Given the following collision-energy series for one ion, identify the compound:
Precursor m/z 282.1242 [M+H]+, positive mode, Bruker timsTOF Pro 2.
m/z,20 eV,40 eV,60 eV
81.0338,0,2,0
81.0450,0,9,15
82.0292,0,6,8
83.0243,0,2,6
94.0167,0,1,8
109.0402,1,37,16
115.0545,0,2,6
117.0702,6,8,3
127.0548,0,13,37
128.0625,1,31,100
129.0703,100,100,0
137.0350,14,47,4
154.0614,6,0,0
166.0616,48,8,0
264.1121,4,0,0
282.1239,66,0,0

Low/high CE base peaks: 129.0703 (C10H9+) / 128.0625 (C10H8+).
Fragments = 166.0616 C7H8N3O2+; 137.0350 C6H5N2O2+; 129.0703 C10H9+; 128.0625 C10H8+; 127.0548 C10H7+; 109.0402 C5H5N2O+; 81.0450 C4H5N2+
Formula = C16H15N3O2
Smiles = c1(OC)ccc(C(=O)NC2C3Cc4ccccc4C32)nn1
